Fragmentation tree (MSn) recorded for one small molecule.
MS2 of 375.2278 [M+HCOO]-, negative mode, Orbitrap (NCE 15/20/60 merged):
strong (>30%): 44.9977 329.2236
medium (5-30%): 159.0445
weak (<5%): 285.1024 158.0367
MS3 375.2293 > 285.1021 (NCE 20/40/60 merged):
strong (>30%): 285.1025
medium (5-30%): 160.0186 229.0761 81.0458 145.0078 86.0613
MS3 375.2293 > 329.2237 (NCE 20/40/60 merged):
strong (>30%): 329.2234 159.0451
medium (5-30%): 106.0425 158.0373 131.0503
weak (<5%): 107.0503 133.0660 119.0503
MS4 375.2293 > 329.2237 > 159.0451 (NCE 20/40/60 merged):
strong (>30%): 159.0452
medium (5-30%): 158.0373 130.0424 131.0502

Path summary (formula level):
C21H31N2O4- -(CH2O2)-> C20H29N2O2- -(C10H22N2)-> C10H7O2-
Q: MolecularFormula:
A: C20H30N2O2
Q: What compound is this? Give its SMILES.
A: C(=O)(C1CC1c1cccc(O)c1)N1CCC(CN(CC)CC)CC1
